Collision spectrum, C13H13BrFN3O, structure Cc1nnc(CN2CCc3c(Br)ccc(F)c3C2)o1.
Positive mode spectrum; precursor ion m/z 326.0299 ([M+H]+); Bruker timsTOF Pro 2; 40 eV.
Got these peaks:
# above 30% of base peak
241.9979 [C10H10BrFN+]
# 5-30%
134.0530 [C9H7F+] 136.0687 [C9H9F+]
# below 5%
162.0720 [C10H9FN+] 163.0789 [C10H10FN+]
